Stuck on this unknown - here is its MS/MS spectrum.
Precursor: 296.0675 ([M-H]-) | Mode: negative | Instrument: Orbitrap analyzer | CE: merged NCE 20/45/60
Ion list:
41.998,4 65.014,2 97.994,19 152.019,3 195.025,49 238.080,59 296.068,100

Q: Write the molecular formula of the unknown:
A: C13H13F2N3OS
Q: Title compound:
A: 3,5-difluoro-4-(propylamino)-N-(1,3-thiazol-2-yl)benzamide
Q: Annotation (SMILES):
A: CCCNc1c(F)cc(C(=O)Nc2nccs2)cc1F
